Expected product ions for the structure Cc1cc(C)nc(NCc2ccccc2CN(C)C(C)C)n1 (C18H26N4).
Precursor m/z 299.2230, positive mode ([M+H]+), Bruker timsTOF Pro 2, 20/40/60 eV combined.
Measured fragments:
77.039[3.7]; 91.055[4.4]; 103.055[7.4]; 105.071[20.0]; 107.061[23.8]; 109.077[4.0]; 128.052[3.9]; 134.097[6.1]; 176.144[16.4]; 197.107[3.2]; 209.107[2.0]; 224.119[22.5]; 226.135[100.0]; 299.224[24.4]
